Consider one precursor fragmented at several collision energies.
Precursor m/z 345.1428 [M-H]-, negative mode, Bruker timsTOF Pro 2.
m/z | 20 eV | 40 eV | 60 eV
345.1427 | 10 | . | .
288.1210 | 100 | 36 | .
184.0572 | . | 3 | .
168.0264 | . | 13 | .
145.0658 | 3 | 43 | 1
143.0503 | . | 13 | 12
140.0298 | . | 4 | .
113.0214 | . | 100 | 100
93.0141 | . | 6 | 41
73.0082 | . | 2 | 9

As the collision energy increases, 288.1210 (C17H16F2NO-) gives way to 113.0214 (C6H3F2-) as the dominant ion.
FRAGMENTS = 288.1210 C17H16F2NO-, 168.0264 C8H4F2NO-, 145.0658 C10H9O-, 143.0503 C10H7O-, 113.0214 C6H3F2-, 93.0141 C6H2F-
FORMULA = C19H20F2N2O2
SMILES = CNC(=O)C(NC(=O)CCc1ccccc1C)c1ccc(F)c(F)c1
NAME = N-[(3,4-difluorophenyl)(methylcarbamoyl)methyl]-3-(2-methylphenyl)propanamide
